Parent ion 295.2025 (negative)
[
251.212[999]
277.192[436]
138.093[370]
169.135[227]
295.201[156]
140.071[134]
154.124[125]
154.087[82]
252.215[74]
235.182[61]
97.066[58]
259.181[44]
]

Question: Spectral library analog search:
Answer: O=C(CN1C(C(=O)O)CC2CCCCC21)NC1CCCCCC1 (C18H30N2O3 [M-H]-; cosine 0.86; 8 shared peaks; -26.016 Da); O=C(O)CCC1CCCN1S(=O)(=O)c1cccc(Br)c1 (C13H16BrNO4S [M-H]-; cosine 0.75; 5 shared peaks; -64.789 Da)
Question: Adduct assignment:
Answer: [M-H]-
Question: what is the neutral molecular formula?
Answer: C16H28N2O3
Question: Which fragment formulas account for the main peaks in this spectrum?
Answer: 277.192 C16H25N2O2-; 251.212 C15H27N2O-; 169.135 C9H17N2O-; 140.071 C7H10NO2-; 138.093 C8H12NO-
Question: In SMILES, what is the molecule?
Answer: CC1CCCC(C(=O)O)N1CC(=O)NCC1CCCCC1
Question: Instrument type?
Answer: Bruker timsTOF Pro 2
Question: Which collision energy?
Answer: 40 eV
Question: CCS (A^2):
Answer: 176.4
